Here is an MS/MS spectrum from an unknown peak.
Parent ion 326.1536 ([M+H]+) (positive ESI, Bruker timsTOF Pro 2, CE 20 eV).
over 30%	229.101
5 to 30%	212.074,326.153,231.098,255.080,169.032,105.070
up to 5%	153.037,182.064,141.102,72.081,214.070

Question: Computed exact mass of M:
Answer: 325.1460
Question: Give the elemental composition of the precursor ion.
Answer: C15H24N3O3S+
Question: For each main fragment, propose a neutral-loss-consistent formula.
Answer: 255.080 C11H15N2O3S+, 229.101 C10H17N2O2S+, 212.074 C10H14NO2S+
Question: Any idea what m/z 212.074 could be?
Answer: C10H14NO2S+
Question: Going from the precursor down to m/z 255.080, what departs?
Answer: C4H9N
Question: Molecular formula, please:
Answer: C15H23N3O3S
Question: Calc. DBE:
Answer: 6
Question: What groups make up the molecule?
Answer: sulfonamide; urea; benzene ring
Question: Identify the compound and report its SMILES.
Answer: Cc1ccc(C)c(S(=O)(=O)NCCNC(=O)NCC2CC2)c1
